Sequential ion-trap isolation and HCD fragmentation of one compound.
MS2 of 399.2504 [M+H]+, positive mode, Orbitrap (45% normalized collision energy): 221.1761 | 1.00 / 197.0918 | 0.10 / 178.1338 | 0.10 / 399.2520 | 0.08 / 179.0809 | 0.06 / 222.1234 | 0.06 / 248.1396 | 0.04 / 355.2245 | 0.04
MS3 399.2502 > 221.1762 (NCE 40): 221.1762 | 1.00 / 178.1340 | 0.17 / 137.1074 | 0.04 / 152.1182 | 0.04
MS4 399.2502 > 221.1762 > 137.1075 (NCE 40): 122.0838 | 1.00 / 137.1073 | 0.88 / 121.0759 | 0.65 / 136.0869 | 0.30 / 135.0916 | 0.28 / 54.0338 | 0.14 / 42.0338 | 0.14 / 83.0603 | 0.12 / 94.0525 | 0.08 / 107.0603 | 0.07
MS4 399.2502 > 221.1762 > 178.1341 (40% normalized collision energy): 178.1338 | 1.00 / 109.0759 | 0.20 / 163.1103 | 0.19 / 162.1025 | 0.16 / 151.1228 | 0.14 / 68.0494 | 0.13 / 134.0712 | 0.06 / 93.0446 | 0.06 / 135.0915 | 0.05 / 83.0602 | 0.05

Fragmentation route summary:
C21H31N6O2+ -(C9H10N2O2)-> C12H21N4+ -(C4H8N2)-> C8H13N2+
C21H31N6O2+ -(C9H10N2O2)-> C12H21N4+ -(C2H5N)-> C10H16N3+
Q: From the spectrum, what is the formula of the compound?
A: C21H30N6O2
Q: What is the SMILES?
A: CC1Cc2c(C(=O)N3CCN(c4cc(C)nc(C(C)C)n4)CC3)n[nH]c2C(C)O1
